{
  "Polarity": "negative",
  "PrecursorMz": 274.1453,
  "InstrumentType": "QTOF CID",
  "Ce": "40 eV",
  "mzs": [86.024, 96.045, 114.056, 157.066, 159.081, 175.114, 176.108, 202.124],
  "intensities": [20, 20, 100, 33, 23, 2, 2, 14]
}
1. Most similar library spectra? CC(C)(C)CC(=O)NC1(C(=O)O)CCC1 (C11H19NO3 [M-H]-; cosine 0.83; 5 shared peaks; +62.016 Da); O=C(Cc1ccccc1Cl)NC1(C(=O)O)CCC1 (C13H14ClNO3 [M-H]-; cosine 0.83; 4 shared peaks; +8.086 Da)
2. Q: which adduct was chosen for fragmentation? [M-H]-
3. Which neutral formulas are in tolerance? C16H21NO3 (+1.6 ppm), C14H23F2NS (+2.4 ppm), C10H22N5O2P (+5.3 ppm); 9 CHNOPSFCl formulas within 10 ppm
4. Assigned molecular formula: C16H21NO3
5. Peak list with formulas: 202.124 C13H16NO-, 159.081 C11H11O-, 157.066 C11H9O-, 114.056 C5H8NO2-, 96.045 C5H6NO-, 86.024 C3H4NO2-
6. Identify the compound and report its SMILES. Cc1ccc(CCC(=O)NC2(C(=O)O)CCC2)c(C)c1
